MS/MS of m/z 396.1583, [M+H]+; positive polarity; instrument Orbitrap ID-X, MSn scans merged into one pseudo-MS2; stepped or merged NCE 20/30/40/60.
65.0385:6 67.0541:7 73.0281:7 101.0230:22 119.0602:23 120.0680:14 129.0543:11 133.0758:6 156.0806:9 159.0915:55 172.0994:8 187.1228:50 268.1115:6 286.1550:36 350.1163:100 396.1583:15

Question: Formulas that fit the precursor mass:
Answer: C18H25N3O5S (-1.2 ppm), C14H21F4N7S (-1.3 ppm), C11H19F6N7O2 (+1.5 ppm), C17H31FNO2PS2 (-1.9 ppm), C15H27Cl2F4N3 (-2.0 ppm); 59 CHNOPSFCl formulas within 5 ppm
Question: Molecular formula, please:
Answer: C18H25N3O5S
Question: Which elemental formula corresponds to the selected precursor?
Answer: C18H26N3O5S+
Question: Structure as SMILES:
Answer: CCOC(=O)CCC(=O)N1CCC(N2c3ccccc3N(C)S2(=O)=O)CC1
